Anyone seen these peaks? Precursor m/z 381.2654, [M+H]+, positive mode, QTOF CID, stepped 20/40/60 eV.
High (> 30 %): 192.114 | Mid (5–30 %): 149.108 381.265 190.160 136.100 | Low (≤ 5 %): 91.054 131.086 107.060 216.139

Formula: C23H32N4O
Smiles: CCC(c1ccccc1)C1CCCN1C(=O)NCCc1cn2c(n1)CCCC2
